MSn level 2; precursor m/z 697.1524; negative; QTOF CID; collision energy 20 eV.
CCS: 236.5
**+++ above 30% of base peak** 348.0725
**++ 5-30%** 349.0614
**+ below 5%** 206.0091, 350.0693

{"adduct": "[2M-H]-", "neutral_mass": "349.0796", "precursor_ion": "C28H33F4N2O10S2-", "formula": "C14H17F2NO5S", "rdbe": "6", "groups": "carboxylic acid, sulfonamide, benzene ring, aryl fluoride", "smiles": "C1CC(CNS(=O)(=O)c2ccc(C)c(F)c2F)(C(=O)O)CCO1"}
